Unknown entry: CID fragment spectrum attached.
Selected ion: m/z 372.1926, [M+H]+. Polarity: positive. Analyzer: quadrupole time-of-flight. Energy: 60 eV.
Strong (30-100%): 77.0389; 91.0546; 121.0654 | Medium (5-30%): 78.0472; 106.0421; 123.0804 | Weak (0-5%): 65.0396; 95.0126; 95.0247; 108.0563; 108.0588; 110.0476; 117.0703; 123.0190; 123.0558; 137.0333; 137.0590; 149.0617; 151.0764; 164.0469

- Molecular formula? C20H25N3O4
- Structural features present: amide, methoxy, benzene ring
- SMILES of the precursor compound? C1(N(Cc2cc(OC)ccc2OC)C(=O)c2ccc(=O)n(CCC)n2)CC1
